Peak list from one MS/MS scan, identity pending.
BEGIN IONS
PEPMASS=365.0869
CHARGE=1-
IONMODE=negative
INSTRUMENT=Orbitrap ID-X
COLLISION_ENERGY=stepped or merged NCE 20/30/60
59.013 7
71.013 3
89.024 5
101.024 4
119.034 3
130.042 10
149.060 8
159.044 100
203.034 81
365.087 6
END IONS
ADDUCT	[M-H]-
FORMULA	C17H18O9
GROUPS	carboxylic acid; alcohol; glycoside; benzene ring; furan
SMILES	O=C(O)C=Cc1cc2ccoc2cc1OC1OC(CO)C(O)C(O)C1O
NAME	Psoralenoside
